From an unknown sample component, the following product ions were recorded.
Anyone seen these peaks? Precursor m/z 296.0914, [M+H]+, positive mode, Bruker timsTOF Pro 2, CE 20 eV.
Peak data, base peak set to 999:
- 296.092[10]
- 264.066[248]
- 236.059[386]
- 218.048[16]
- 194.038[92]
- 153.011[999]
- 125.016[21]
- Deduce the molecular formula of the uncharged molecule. C12H14ClN5O2
- Report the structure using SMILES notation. COCC(NC(=O)c1ccc(C)c(Cl)c1)c1nnn[nH]1
- Any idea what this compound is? 3-chloro-N-[2-methoxy-1-(1H-1,2,3,4-tetrazol-5-yl)ethyl]-4-methylbenzamide
